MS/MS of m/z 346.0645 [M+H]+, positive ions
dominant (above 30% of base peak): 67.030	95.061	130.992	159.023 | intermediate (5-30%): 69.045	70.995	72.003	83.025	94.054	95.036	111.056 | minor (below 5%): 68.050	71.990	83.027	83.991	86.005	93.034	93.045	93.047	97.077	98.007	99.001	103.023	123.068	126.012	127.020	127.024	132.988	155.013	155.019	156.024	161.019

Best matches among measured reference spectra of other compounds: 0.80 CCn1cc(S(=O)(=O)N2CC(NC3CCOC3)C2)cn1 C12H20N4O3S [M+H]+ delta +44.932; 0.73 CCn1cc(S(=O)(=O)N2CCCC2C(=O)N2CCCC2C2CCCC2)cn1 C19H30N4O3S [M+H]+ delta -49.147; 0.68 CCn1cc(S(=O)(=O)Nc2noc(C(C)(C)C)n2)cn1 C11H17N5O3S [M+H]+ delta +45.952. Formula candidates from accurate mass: C11H15N5O4S2 (+2.0 ppm), C10H20ClN3O4S2 (-3.3 ppm), C10H11F4N3O6 (-3.4 ppm), C10H14F3N3O5S (-9.9 ppm); 107 CHNOPSFCl formulas within 10 ppm. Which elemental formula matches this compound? C11H15N5O4S2. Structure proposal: CCn1cc(S(=O)(=O)Nc2nnc(CCC(=O)OC)s2)cn1. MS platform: Bruker timsTOF Pro 2. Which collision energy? 60 eV. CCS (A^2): 178.7.
